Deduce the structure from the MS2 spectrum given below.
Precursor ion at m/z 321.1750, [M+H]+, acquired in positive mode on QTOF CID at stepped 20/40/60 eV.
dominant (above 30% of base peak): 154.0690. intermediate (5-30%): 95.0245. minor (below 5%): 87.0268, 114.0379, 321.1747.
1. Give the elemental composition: C16H24N4OS
2. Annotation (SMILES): Cc1nc(C(C)(C)NC(=O)c2cnn(C(C)(C)C)c2)sc1C
3. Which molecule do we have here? 1-tert-butyl-N-[2-(4,5-dimethyl-1,3-thiazol-2-yl)propan-2-yl]-1H-pyrazole-4-carboxamide
